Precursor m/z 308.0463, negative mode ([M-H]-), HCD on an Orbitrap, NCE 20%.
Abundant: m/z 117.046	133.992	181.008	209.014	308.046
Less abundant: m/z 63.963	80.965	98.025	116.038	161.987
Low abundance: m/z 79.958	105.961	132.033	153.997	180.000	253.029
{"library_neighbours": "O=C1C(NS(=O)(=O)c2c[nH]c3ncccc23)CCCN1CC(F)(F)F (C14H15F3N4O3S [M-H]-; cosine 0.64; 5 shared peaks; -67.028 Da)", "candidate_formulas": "C19H7N3O2 (-0.8 ppm), C11H17ClNO5P (+0.9 ppm), C11H11N5O4S (+1.3 ppm); 38 CHNOPSFCl formulas within 5 ppm", "formula": "C11H11N5O4S", "smiles": "O=S(=O)(NC1(C(=O)O)CC1)c1ccc(-n2cnnn2)cc1"}
